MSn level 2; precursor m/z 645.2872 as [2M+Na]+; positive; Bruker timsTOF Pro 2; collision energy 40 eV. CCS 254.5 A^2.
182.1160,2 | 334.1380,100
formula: C14H21N3O5
fragments: 334.1380 C14H21N3NaO5+
groups: ester; amide
smiles: CCOC(=O)C(C)(NC(=O)C(=O)Nc1cc(C)on1)C(C)C
name: ethyl 2,3-dimethyl-2-{[(5-methyl-1,2-oxazol-3-yl)carbamoyl]formamido}butanoate
